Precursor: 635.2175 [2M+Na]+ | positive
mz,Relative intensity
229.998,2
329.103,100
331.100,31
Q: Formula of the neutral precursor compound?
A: C16H19ClN2O2
Q: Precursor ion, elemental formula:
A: C32H38Cl2N4NaO4+
Q: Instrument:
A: Bruker timsTOF Pro 2
Q: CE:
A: 40 eV
Q: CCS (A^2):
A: 247.3
